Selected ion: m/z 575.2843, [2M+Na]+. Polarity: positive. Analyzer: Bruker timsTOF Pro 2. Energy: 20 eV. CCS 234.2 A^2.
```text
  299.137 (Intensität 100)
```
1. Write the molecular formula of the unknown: C15H20N2O3
